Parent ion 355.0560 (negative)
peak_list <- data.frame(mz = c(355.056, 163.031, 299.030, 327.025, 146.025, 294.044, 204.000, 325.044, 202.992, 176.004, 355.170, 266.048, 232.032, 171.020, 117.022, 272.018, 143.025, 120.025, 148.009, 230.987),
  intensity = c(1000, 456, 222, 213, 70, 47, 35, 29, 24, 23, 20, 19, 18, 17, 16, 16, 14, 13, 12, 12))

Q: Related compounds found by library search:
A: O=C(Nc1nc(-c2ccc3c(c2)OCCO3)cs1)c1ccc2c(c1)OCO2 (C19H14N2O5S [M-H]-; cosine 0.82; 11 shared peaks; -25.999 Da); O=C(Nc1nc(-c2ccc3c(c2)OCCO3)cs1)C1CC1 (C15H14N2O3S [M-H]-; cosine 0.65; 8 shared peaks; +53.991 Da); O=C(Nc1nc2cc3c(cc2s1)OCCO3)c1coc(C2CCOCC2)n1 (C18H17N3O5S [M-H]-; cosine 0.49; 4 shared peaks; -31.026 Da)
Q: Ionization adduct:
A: [M-H]-
Q: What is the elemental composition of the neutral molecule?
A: C18H13FN2O3S
Q: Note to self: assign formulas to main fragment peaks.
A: 327.025 C16H8FN2O3S-; 299.030 C15H8FN2O2S-; 204.000 C9H4N2O2S-
Q: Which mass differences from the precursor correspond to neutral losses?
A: C2H4 (ethylene) to 327.025
Q: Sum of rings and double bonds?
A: 13
Q: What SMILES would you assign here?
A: O=C(Nc1nc(-c2ccc3c(c2)OCCO3)cs1)c1ccc(F)cc1
Q: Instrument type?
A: Bruker timsTOF Pro 2
Q: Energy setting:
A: 20/40/60 eV combined
Q: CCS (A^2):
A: 187.7
